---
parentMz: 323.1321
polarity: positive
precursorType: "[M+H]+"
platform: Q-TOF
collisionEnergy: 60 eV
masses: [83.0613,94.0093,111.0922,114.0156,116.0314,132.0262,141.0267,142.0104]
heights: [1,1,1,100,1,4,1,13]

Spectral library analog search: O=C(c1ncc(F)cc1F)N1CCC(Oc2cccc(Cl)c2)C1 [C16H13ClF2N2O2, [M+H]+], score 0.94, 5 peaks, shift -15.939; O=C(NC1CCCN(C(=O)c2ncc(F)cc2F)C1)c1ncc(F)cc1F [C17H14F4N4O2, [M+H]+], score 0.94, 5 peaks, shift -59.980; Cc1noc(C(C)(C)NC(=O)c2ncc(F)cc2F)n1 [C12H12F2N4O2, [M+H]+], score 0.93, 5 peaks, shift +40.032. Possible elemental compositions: C15H16F2N4O2 (+2.1 ppm), C20H19ClN2 (+3.6 ppm), C7H21ClF2N8S (-5.7 ppm), C21H14N4 (+9.2 ppm), C13H24FN2O2PS (-9.9 ppm); 51 CHNOPSFCl formulas within 10 ppm. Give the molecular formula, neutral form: C15H16F2N4O2. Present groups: amide, pyridine, aryl fluoride. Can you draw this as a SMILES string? CC(NC(=O)c1ncc(F)cc1F)c1nc(C2CCCC2)no1. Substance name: N-[1-(3-cyclopentyl-1,2,4-oxadiazol-5-yl)ethyl]-3,5-difluoropyridine-2-carboxamide.
